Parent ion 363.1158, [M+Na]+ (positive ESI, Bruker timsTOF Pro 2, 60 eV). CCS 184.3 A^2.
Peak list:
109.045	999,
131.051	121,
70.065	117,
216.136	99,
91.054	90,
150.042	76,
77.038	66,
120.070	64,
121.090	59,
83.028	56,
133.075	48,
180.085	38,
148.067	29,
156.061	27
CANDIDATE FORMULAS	C13H22F2N2O4S (-0.8 ppm), C16H21FN2O3S (+2.6 ppm), C13H26Cl2N4S (+3.1 ppm), C21H21FOS (-9.2 ppm); 68 CHNOPSFCl formulas within 10 ppm
FORMULA	C16H21FN2O3S
DIAGNOSTIC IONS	109.045 = fluorobenzyl, 91.054 = benzyl/tropylium, 77.038 = phenyl
RDBE	7
SMILES	CCCCN(Cc1ccccc1F)S(=O)(=O)Cc1cc(C)on1
